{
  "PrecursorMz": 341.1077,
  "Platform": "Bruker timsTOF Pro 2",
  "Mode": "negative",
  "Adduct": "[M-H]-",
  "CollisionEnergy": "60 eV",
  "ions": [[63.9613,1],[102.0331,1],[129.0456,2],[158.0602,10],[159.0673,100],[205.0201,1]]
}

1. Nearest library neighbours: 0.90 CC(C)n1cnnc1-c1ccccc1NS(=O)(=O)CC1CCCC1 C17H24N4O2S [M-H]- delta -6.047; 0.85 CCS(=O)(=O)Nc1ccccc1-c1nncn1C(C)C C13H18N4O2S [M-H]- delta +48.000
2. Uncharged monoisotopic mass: 342.1150
3. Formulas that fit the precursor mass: C17H18N4O2S (-0.2 ppm), C15H20FN2O4P (+1.5 ppm), C14H25ClFO4P (-3.9 ppm); 72 CHNOPSFCl formulas within 10 ppm
4. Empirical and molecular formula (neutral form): C17H18N4O2S
5. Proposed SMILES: CC(CS(=O)(=O)Nc1cc(-c2cccnc2)n[nH]1)c1ccccc1
